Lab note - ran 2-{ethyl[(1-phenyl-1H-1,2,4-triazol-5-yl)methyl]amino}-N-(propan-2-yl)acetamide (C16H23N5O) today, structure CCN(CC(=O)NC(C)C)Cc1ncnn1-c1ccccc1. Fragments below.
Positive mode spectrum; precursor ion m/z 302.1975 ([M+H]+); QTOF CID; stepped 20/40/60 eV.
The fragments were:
peakList = [
    (72.0816, 20.6, "C4H10N+"),
    (131.0609, 8.0),
    (157.1343, 100.0, "C8H17N2O+"),
    (158.0718, 18.9, "C9H8N3+"),
    (215.1299, 60.1, "C12H15N4+"),
    (243.1246, 2.6, "C13H15N4O+"),
    (302.1982, 18.1, "C16H24N5O+")
]
CCS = 175.0
